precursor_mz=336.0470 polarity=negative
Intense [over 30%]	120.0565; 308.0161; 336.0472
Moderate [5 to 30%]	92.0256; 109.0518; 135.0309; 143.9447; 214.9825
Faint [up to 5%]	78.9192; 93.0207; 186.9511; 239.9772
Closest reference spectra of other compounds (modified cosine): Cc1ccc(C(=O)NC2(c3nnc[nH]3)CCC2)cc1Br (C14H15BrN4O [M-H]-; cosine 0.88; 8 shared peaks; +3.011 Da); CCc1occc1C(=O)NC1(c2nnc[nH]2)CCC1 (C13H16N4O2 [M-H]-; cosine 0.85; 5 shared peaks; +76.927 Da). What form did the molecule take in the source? [M-H]-. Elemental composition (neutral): C13H16BrN5O. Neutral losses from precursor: C2H4 (ethylene) to 308.0161. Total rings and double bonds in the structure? 8. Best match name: 4-bromo-1-ethyl-N-[1-(4H-1,2,4-triazol-3-yl)cyclobutyl]-1H-pyrrole-2-carboxamide. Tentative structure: CCn1cc(Br)cc1C(=O)NC1(c2nnc[nH]2)CCC1. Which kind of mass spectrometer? Bruker timsTOF Pro 2. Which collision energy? 20/40/60 eV combined. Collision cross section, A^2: 173.8.
